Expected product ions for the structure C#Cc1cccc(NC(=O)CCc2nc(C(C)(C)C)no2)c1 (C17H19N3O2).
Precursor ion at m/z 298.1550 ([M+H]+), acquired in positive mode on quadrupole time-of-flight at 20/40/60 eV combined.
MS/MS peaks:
high (30-100%) at m/z 181.098 [C9H13N2O2+] 200.071 298.155 [C17H20N3O2+].
mid (5-30%) at m/z 101.039 [C8H5+] 116.050 [C8H6N+] 118.065 [C8H8N+] 144.045 [C9H6NO+] 172.076 [C11H10NO+].
